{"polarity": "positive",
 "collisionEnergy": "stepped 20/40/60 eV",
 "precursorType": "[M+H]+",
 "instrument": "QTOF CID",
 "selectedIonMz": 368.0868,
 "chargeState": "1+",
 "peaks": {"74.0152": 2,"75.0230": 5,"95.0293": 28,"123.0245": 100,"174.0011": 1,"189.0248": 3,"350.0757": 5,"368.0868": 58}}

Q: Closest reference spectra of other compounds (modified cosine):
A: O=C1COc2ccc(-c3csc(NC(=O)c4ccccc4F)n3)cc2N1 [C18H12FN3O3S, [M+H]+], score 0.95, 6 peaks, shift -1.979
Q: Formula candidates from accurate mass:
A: C14H17F3NO5P (-0.3 ppm), C19H14FN3O2S (+1.2 ppm), C11H15F6N3O2S (+1.7 ppm); 139 CHNOPSFCl formulas within 10 ppm
Q: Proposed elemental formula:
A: C19H14FN3O2S
Q: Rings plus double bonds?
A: 14
Q: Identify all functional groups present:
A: amide; methoxy; nitrile; benzene ring; thiazole; aryl fluoride
Q: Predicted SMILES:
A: COc1ccc(-c2csc(NC(=O)c3ccccc3F)n2)cc1CC#N
